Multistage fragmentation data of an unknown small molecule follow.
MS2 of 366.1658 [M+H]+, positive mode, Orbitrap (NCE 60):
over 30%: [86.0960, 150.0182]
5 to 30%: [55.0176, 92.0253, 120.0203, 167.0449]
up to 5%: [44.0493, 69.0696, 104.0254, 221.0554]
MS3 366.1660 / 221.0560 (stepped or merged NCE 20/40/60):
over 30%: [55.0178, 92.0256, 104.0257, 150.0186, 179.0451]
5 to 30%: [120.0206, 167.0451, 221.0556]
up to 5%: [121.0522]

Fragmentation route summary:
C17H24N3O6+, minus C7H15NO2 gives C10H9N2O4+
Q: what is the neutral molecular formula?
C17H23N3O6
Give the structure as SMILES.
COC(=O)C(CC(C)C)NC(=O)CCNC(=O)c1ccc([N+](=O)[O-])cc1
